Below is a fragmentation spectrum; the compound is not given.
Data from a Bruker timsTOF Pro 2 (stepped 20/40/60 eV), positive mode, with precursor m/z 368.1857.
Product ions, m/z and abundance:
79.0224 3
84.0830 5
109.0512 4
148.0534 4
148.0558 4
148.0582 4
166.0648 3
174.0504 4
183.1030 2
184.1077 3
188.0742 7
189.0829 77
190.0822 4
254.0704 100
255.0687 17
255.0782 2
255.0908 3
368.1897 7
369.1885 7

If [M+Na]+ is correct, the neutral compound is 368.1857 - 22.9892 = 345.1965 Da.
Candidates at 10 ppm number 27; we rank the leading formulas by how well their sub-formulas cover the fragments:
C18H24FN5O 0.0 ppm, 87%
C13H27N7O2S +5.2 ppm, 50%
C15H28FN5OS -9.8 ppm, 48%
Top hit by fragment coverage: C18H24FN5O [0.0 ppm, RDBE 9]
Fragment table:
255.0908 C13H13FN2NaO+, loss of C5H11N3
254.0704 C12H10FN3NaO+, loss of C6H14N2
190.0822 C7H11N4NaO+, loss of C11H13FN
189.0829 C11H10FN2+, loss of C7H14N3NaO
188.0742 C11H9FN2+, loss of C7H15N3NaO
174.0504 C6H7N4NaO+, loss of C12H17FN
148.0534 C7H8FNNa+, loss of C11H16N4O
Rough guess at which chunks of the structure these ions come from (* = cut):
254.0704 *C(=O)NC(c1ccccc1F)c1nccn1C
189.0829 *C(c1ccccc1F)c1nccn1C
188.0742 *C(c1ccccc1F)c1nccn1C
148.0534 *NC(*)c1ccccc1F
Annotation: CN1CCCN(C(=O)NC(c2ccccc2F)c2nccn2C)CC1, C18H24FN5O
